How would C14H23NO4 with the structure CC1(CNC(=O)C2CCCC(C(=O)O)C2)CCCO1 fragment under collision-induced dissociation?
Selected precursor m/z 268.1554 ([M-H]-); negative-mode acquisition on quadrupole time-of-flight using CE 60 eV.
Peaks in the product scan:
126.093|1000 [C7H12NO-];109.066|78 [C7H9O-];114.094|65 [C6H12NO-];92.026|63 [C6H4O-];107.052|58 [C7H7O-];116.049|50 [C8H6N-];166.123|45 [C10H16NO-]
Ion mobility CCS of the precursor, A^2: 164.4
